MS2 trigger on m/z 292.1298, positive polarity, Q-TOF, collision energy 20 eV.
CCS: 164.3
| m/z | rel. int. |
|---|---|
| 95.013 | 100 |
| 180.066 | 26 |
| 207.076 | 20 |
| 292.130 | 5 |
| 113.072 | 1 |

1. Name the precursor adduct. [M+H]+
2. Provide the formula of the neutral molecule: C14H17N3O4
3. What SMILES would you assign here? CC(C)c1nnc(C2COCCN2C(=O)c2ccoc2)o1
